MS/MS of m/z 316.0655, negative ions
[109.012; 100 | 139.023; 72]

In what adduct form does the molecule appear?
[M-H]-
Formula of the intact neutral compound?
C16H15NO4S
Which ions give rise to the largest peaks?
139.023 C7H7OS-; 109.012 C6H5S-
SMILES:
O=C(O)Cc1ccccc1NC(=O)c1cc2c(s1)CCOC2
Instrument:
Bruker timsTOF Pro 2
Energy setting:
40 eV
CCS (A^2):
178.3
